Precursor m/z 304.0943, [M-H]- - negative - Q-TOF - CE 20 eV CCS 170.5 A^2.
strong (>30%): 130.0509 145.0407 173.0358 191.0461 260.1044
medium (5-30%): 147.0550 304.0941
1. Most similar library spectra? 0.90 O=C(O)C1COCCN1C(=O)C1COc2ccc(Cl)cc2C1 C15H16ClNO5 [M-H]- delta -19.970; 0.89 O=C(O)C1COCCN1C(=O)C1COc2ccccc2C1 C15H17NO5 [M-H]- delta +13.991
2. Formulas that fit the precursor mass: C14H15N3O5 (+1.3 ppm), C12H12FN7O2 (-6.8 ppm), C10H21ClFNO6 (-8.4 ppm), C7H15F4N7S (-9.8 ppm); 46 CHNOPSFCl formulas within 10 ppm
3. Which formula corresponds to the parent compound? C14H15N3O5
4. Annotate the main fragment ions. 260.1044 C13H14N3O3-, 173.0358 C9H5N2O2-, 147.0550 C8H7N2O-, 145.0407 C8H5N2O-, 130.0509 C5H8NO3-
5. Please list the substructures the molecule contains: carboxylic acid, amide, benzene ring, morpholine, imidazole
6. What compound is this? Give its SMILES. O=C(O)C1COCCN1C(=O)Cn1c(=O)[nH]c2ccccc21
